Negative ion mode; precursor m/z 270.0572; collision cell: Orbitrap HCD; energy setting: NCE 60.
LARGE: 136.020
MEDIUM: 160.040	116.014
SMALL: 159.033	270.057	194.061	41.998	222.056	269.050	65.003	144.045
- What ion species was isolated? [M-H]-
- Possible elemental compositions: C15H10FNO3 (0.0 ppm), C10H10F5NO2 (+4.8 ppm), C10H19ClFNS2 (+4.9 ppm); 19 CHNOPSFCl formulas within 5 ppm
- Determine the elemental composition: C15H10FNO3
- Single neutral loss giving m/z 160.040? C6H3FO
- Top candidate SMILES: C=Cc1cc(O)cc2nc(-c3ccc(O)c(F)c3)oc12
- Substance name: Prinaberel
